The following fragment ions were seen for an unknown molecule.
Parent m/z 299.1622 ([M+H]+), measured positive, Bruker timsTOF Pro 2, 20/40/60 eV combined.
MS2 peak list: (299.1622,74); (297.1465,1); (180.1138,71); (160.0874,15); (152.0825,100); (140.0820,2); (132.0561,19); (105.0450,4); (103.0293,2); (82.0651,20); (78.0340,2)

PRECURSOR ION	C15H19N6O+
FORMULA	C15H18N6O
RDBE	10
GROUPS	aniline nitrogen, nitrile, pyridine
SMILES	N#Cc1cccnc1NCCCn1nc2n(c1=O)CCCC2
